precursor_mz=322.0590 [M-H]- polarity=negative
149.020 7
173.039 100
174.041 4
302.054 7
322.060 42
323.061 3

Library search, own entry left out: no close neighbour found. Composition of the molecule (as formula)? C10H12F3N5O2S. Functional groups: sulfonamide; imidazole; pyrazole; trifluoromethyl. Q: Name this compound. 1-ethyl-2-methyl-N-[3-(trifluoromethyl)-1H-pyrazol-4-yl]-1H-imidazole-4-sulfonamide. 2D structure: CCn1cc(S(=O)(=O)Nc2c[nH]nc2C(F)(F)F)nc1C. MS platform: Bruker timsTOF Pro 2. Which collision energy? 20 eV. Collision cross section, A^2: 158.1.
